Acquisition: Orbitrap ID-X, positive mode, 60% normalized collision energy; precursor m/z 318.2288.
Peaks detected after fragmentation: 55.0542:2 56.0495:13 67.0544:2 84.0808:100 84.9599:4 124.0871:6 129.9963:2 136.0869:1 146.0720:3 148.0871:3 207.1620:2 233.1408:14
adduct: [M+H]+
precursor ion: C17H28N5O+
fragments: 233.1408 C12H17N4O+, 84.0808 C5H10N+, 56.0495 C3H6N+
formula: C17H27N5O
smiles: Cc1cnc(N(C)C2CCCN(C(=O)NC3CCCC3)C2)nc1
name: N-cyclopentyl-3-[methyl(5-methylpyrimidin-2-yl)amino]piperidine-1-carboxamide
